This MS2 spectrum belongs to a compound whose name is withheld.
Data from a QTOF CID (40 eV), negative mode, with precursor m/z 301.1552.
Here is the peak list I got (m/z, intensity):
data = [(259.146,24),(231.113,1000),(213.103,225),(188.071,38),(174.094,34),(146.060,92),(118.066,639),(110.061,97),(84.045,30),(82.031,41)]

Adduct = [M-H]-
Fragments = 231.113 C13H15N2O2-; 213.103 C13H13N2O-; 188.071 C11H10NO2-; 174.094 C11H12NO-; 146.060 C9H8NO-; 118.066 C8H8N-; 110.061 C6H8NO-; 82.031 C4H4NO-
Formula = C17H22N2O3
Rdbe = 8
Smiles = C1(NC(=O)C2CC(O)CN2C(C)=O)(c2ccccc2)CCC1
